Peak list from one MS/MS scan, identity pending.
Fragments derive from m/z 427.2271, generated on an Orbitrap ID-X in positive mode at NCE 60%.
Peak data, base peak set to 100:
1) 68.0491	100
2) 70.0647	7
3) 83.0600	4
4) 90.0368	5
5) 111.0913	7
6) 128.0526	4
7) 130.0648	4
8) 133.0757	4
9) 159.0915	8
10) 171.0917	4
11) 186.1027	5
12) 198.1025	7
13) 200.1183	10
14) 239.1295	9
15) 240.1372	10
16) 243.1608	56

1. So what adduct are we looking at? [M+H]+
2. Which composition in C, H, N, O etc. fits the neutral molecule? C22H30N6OS
3. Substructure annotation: amide; secondary amine; tertiary amine; aniline nitrogen; thioether; benzene ring; piperazine
4. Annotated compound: Teneligliptin
5. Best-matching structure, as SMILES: Cc1cc(N2CCN(C3CNC(C(=O)N4CCSC4)C3)CC2)n(-c2ccccc2)n1
